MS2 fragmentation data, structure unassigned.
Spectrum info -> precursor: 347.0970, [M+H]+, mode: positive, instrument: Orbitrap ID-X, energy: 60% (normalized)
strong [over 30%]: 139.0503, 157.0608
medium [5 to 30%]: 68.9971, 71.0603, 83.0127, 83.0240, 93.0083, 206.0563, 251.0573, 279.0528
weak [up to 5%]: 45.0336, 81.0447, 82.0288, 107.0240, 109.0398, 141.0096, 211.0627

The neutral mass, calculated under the [M+H]+ assumption, is 347.0970 - 1.0073 = 346.0897 Da.
Accurate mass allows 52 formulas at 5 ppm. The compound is C13H13F3N4O4 (+2.4 ppm, 8 rings plus double bonds).
With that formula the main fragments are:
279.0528 C11H8FN4O4+, loss of C2H6F2
139.0503 C6H7N2O2+, loss of C7H7F3N2O2
93.0083 C4HN2O+, loss of C9H13F3N2O3
45.0336 C2H5O+, loss of C11H9F3N4O3
Possible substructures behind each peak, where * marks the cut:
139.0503 *c1nc(OC)cc(OC)n1
Thus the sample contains ethyl 1-(4,6-dimethoxy-2-pyrimidinyl)-5-(trifluoromethyl)-1H-pyrazole-4-carboxylate (C13H13F3N4O4), drawn as CCOC(=O)c1cnn(-c2nc(OC)cc(OC)n2)c1C(F)(F)F.
